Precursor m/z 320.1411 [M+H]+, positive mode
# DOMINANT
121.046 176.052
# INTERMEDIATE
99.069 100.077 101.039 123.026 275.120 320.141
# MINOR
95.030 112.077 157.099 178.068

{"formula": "C16H18FN3O3", "diagnostic_ions": "100.077 = methylene-morpholinium", "name": "(2R,3S)-4-{[5-(4-fluorophenyl)-1,3-oxazol-2-yl]methyl}-2-methylmorpholine-3-carboxamide", "smiles": "CC1OCCN(Cc2ncc(-c3ccc(F)cc3)o2)C1C(N)=O", "instrument": "Bruker timsTOF Pro 2", "collision_energy": "20/40/60 eV combined", "ccs": "174.4"}
